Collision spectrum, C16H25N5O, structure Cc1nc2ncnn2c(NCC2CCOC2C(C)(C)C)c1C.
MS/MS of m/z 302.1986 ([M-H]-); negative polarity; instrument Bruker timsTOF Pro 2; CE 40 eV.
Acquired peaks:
83.037,14  93.021,5  119.037,24  120.044,17  120.057,3  132.056,2(C7H6N3-)  133.052,2(C6H5N4-)  134.061,13  146.047,6(C6H4N5-)  147.068,18(C7H7N4-)  161.071,45  162.079,71(C7H8N5-)  174.078,9(C8H8N5-)  302.200,100(C16H24N5O-)
CCS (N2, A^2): 177.7
